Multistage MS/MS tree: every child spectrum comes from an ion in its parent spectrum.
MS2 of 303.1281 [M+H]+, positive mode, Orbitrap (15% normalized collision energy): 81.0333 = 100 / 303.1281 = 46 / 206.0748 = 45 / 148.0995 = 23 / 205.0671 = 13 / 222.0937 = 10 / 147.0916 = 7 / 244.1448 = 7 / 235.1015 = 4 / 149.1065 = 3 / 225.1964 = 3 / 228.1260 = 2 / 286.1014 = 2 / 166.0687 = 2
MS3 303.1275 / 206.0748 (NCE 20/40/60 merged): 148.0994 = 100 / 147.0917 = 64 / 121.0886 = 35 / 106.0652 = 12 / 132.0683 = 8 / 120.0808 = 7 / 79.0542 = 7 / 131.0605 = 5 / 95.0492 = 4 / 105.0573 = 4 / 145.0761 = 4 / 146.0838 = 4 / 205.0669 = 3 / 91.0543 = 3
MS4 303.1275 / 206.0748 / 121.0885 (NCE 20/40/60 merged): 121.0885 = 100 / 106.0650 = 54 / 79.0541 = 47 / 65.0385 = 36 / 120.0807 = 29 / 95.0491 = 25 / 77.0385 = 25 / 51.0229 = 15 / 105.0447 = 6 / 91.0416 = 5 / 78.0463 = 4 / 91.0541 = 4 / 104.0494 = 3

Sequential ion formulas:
C15H19N4OS+, minus C5H7NO gives C10H12N3S+, minus C2HN2S gives C8H11N+
FORMULA	C15H18N4OS
SMILES	CN(C)c1ccc(C=NNC(=S)NCc2ccco2)cc1
